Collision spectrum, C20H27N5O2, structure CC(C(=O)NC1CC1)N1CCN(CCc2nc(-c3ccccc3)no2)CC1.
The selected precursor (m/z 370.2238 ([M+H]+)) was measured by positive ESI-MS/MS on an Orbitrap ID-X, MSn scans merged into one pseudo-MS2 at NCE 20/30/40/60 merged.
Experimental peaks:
42.034=0.20  56.049=0.13  82.065=0.14  83.060=0.34  98.084=1.00  113.107=0.14  125.107=0.43  210.160=0.50
